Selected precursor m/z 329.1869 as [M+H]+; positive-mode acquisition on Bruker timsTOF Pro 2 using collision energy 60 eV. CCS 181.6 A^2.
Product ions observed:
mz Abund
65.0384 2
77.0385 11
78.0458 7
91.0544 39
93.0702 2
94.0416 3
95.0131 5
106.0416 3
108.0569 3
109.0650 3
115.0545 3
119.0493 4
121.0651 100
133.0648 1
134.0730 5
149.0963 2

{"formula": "C19H24N2O3", "smiles": "C1CN(CC(C)c2ccc(OC)cc2)CCN1C(=O)c1ccco1", "name": "1-(furan-2-carbonyl)-4-[2-(4-methoxyphenyl)propyl]piperazine"}
